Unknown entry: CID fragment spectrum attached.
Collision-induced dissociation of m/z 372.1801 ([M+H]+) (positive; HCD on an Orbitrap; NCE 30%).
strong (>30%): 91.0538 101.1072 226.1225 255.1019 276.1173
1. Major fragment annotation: 255.1019 C16H15O3+, 226.1225 C15H16NO+, 91.0538 C7H7+
2. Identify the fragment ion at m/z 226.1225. C15H16NO+
3. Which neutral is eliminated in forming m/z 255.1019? C5H11NO2
4. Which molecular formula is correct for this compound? C21H25NO5
5. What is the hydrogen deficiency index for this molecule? 10
6. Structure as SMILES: CC(C)(C)Oc1ccc(CC(NC(=O)OCc2ccccc2)C(=O)O)cc1
7. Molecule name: Z-TYR(TBU)-OH
